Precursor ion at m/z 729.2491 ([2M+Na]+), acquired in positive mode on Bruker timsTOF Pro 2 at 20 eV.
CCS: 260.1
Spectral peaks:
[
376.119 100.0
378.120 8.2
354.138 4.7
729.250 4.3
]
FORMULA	C17H23NO5S
FRAGMENTS	376.119 C17H23NNaO5S+
